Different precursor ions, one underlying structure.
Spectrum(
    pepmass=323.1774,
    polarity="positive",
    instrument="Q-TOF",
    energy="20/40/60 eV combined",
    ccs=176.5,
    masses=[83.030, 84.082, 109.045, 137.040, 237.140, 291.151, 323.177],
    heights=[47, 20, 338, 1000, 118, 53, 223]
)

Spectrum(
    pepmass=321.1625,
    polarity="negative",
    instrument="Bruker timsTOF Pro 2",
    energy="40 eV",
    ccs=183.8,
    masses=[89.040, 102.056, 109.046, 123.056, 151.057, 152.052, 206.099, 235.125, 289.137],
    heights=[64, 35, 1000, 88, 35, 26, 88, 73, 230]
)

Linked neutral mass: 322.1701 from 323.1774 as [M+H]+; 322.1698 from 321.1625 as [M-H]-
1. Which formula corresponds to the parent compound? C17H23FN2O3
2. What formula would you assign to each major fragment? from the [M-H]- precursor, 289.137 C16H18FN2O2-, 235.125 C13H16FN2O-, 206.099 C12H13FNO-, 123.056 C6H7N2O-, 109.046 C7H6F-
3. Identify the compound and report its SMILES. COCCC(=O)N1CCC(NC(=O)c2ccc(F)cc2C)CC1
4. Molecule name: 4-fluoro-N-[1-(3-methoxypropanoyl)piperidin-4-yl]-2-methylbenzamide
